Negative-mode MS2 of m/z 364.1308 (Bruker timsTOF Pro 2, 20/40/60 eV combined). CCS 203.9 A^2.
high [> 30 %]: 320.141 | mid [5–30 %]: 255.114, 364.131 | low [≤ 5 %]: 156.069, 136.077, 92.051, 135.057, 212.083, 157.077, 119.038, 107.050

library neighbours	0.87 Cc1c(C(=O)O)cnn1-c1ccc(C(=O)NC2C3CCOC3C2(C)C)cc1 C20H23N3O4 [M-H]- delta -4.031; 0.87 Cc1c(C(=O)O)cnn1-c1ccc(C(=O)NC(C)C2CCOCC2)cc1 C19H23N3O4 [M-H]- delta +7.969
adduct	[M-H]-
candidate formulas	C20H19N3O4 (+1.4 ppm), C20H20ClN5 (-7.2 ppm), C12H26ClF2N3O3S (+8.0 ppm), C10H23N9O2S2 (-9.7 ppm); 90 CHNOPSFCl formulas within 10 ppm
formula	C20H19N3O4
fragments	320.141 C19H18N3O2-; 156.069 C10H8N2-; 136.077 C8H10NO-; 92.051 C6H6N-
rdbe	13
groups	carboxylic acid; amide; benzene ring; pyrrolidine; furan; pyrazole
name	1-{4-[2-(furan-2-yl)pyrrolidine-1-carbonyl]phenyl}-5-methyl-1H-pyrazole-4-carboxylic acid
smiles	Cc1c(C(=O)O)cnn1-c1ccc(C(=O)N2CCCC2c2ccco2)cc1
